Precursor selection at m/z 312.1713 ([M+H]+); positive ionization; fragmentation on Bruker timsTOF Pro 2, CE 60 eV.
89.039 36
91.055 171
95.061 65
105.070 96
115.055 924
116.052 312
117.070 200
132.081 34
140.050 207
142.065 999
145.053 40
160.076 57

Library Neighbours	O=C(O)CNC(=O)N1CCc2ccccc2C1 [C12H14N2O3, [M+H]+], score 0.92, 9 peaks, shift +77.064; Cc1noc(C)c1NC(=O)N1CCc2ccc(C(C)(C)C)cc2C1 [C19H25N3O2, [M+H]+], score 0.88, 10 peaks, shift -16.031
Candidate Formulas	C18H21N3O2 (+2.1 ppm), C12H26ClN3O4 (+9.1 ppm), C13H19F2N7 (-9.6 ppm); 26 CHNOPSFCl formulas within 10 ppm
Formula	C18H21N3O2
Precursor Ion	C18H22N3O2+
Diagnostic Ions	91.055 = benzyl/tropylium
Groups	amide, benzene ring, pyrazole
Smiles	Cn1cc(C2OCCC2C(=O)N2CCc3ccccc3C2)cn1
